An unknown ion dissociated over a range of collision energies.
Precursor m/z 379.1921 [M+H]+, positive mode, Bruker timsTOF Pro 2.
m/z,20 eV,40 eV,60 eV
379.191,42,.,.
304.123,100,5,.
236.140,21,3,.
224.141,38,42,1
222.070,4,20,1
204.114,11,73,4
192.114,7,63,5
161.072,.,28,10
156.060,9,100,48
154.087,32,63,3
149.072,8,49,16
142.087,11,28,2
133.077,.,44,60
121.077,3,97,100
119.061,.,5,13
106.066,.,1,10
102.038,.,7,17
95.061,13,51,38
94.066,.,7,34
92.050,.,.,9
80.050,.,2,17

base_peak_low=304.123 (C14H18N5OS+); base_peak_high=121.077 (C7H9N2+)
Fragments	304.123 C14H18N5OS+, 236.140 C12H18N3O2+, 224.141 C11H18N3O2+, 222.070 C10H12N3OS+, 204.114 C11H14N3O+, 192.114 C10H14N3O+, 161.072 C9H9N2O+, 156.060 C6H10N3S+
Formula	C17H26N6O2S
Smiles	COCCN1C(=O)CC(CNc2nc(C(C)C)ns2)C1c1cnn(C)c1
